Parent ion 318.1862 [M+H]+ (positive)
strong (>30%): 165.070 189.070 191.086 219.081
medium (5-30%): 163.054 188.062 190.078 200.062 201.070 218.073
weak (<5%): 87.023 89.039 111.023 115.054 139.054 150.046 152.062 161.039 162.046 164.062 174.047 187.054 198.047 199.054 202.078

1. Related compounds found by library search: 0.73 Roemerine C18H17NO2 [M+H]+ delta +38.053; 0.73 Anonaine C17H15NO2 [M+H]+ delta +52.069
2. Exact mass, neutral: 317.1780
3. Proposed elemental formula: C22H23NO
4. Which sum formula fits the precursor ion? C22H24NO+
5. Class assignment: Indanones
6. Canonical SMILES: O=C1C(=Cc2ccccc2)C(NC2CCCCC2)c2ccccc21
7. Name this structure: (E/Z)-BCI
8. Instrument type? Orbitrap ID-X, MSn scans merged into one pseudo-MS2
9. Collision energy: NCE 15/20/40/60 merged
